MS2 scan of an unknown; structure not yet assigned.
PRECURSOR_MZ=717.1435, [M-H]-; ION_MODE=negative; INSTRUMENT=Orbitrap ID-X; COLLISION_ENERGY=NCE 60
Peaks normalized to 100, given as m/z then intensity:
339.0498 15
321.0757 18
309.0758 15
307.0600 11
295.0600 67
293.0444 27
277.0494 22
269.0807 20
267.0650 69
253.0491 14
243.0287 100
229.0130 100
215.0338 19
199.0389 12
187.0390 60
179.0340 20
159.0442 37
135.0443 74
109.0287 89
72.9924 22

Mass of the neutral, [M-H]- basis: 717.1435 + 1.0073 = 718.1508 Da
Considering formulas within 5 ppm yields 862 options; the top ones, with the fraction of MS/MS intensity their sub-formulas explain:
C28H22F4N10O9 +0.1 ppm, 100%
C32H26N6O14 +0.1 ppm, 100%
C40H30O11S -0.1 ppm, 100%
C34H29F3O14 -0.2 ppm, 100%
C36H30O16 -3.6 ppm, 100%
Coverage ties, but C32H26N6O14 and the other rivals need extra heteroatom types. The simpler C36H30O16 is right (-3.6 ppm; RDBE 22).
The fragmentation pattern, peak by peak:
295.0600 C17H11O5-, loss of C19H18O11
293.0444 C17H9O5-, loss of C19H20O11
267.0650 C16H11O4-, loss of C20H18O12
243.0287 C13H7O5-, loss of C23H22O11
229.0130 C12H5O5-, loss of C24H24O11
187.0390 C11H7O3-, loss of C25H22O13
159.0442 C10H7O2-, loss of C26H22O14
135.0443 C8H7O2-, loss of C28H22O14
109.0287 C6H5O2-, loss of C30H24O14
Name: Rabdosiin; Formula: C36H30O16; SMILES: O=C(OC(Cc1ccc(O)c(O)c1)C(=O)O)C1=Cc2cc(O)c(O)cc2C(c2ccc(O)c(O)c2)C1C(=O)OC(Cc1ccc(O)c(O)c1)C(=O)O
Predicted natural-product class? Shikimates and Phenylpropanoids > Lignans
